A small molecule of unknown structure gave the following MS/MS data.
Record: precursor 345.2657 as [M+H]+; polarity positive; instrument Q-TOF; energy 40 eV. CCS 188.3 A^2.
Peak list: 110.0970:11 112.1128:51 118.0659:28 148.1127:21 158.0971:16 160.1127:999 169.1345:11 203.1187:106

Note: [M+H]+ assumed; M = 345.2657 - 1.0073 = 344.2584 Da.
Formula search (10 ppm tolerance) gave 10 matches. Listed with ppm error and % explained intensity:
C17H33FN4O2 -1.0 ppm, 6%
C20H32N4O +2.4 ppm, 100%
C18H37N2O2P -2.4 ppm, 8%
C10H30F2N10O +3.5 ppm, 10%
C13H29FN10 +6.8 ppm, 7%
Fragment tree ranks C20H32N4O first (+2.4 ppm, RDBE 7).
Top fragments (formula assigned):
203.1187 C12H15N2O+, loss of C8H18N2
160.1127 C11H14N+, loss of C9H19N3O
112.1128 C7H14N+, loss of C13H19N3O
Product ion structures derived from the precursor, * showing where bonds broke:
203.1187 *C(=O)NCc1ccccc1N1CCCC1
160.1127 *Cc1ccccc1N1CCCC1
112.1128 *C1CCN(CC)CC1
Final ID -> CCN1CCC(N(C)C(=O)NCc2ccccc2N2CCCC2)CC1 | C20H32N4O
